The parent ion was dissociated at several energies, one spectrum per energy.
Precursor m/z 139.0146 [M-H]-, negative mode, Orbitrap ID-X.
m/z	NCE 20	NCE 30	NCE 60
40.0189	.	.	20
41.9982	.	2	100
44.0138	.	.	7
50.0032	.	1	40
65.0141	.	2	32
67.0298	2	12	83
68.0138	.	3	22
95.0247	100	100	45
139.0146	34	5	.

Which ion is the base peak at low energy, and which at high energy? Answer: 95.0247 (C4H3N2O-) and 41.9982 (CNO-), respectively.
Question: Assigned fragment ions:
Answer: 95.0247 C4H3N2O-; 67.0298 C3H3N2-; 65.0141 C3HN2-; 41.9982 CNO-
Question: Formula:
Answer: C5H4N2O3
Question: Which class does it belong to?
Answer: Diazines / Pyrazines
Question: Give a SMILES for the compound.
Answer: O=C(O)c1c[nH]c(=O)cn1
